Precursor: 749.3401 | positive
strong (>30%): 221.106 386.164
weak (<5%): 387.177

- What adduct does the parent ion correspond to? [2M+Na]+
- Neutral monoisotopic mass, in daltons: 363.1747
- Chemical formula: C22H22FN3O
- Annotate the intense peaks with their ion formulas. 386.164 C22H22FN3NaO+
- Which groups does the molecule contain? urea, benzene ring, pyridine, aryl fluoride
- Deduced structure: CC(NC(=O)N(C)C(c1ccccc1)c1ccccn1)c1ccc(F)cc1
- MS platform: Bruker timsTOF Pro 2
- Which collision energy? 60 eV
- CCS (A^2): 263.9
